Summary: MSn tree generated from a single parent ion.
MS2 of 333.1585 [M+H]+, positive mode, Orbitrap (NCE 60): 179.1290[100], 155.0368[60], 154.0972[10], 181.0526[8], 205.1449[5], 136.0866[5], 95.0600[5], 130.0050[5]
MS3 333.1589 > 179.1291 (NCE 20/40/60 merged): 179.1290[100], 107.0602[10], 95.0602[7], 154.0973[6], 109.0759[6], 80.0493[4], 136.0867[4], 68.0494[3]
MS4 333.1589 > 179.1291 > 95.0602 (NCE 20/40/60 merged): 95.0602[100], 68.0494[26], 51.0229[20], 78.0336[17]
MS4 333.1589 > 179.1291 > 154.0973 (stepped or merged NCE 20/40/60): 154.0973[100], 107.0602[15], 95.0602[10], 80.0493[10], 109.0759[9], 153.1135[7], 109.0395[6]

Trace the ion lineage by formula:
C16H22ClN6+ -(C7H7ClN2)-> C9H15N4+ -(C4H8N2)-> C5H7N2+
Formula: C16H21ClN6
Smiles: Cc1cc(N(C)C)nc(N2CCN(c3ccc(Cl)cn3)CC2)n1
